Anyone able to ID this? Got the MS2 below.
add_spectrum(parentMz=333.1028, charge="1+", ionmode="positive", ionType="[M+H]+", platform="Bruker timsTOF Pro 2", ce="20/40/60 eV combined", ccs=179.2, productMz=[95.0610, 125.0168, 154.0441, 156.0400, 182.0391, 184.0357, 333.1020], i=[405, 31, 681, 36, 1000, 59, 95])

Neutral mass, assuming [M+H]+: 333.1028 - 1.0073 = 332.0955 Da.
Elemental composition C15H16N4O3S (+3.7 ppm, RDBE 10), picked from 78 formulas within 10 ppm.
Which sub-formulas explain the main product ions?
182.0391 C7H8N3OS+, loss of C8H9NO2
154.0441 C6H8N3S+, loss of C9H9NO3
125.0168 C5H5N2S+, loss of C10H12N2O3
95.0610 C5H7N2+, loss of C10H10N2O3S
Record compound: 2-[(4-amino-6-methylpyrimidin-2-yl)sulfanyl]-N-(2,3-dihydro-1,4-benzodioxin-6-yl)acetamide [C15H16N4O3S] Cc1cc(N)nc(SCC(=O)Nc2ccc3c(c2)OCCO3)n1
